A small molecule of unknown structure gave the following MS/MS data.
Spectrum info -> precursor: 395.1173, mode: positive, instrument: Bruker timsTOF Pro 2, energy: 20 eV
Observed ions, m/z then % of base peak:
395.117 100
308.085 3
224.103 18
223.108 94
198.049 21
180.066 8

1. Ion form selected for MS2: [M+H]+
2. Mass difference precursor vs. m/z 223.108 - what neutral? C8H6ClFO
3. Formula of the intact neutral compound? C19H20ClFN2O4
4. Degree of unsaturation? 10
5. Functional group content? amide, benzene ring, morpholine, aryl fluoride, aryl chloride
6. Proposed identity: 2-(2-chloro-4-fluorophenyl)-4-[2-(oxan-4-yl)-1,3-oxazole-4-carbonyl]morpholine
7. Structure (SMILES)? O=C(c1coc(C2CCOCC2)n1)N1CCOC(c2ccc(F)cc2Cl)C1
